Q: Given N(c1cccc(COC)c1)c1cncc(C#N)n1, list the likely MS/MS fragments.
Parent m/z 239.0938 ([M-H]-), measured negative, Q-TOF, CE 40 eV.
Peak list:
153.046 [7] C10H5N2-, 154.053 [15] C10H6N2-, 155.061 [8] C10H7N2-, 206.060 [29] C12H6N4-, 207.068 [100] C12H7N4-, 208.075 [55] C12H8N4-, 223.062 [5] C12H7N4O-, 239.094 [5] C13H11N4O-
CCS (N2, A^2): 154.6
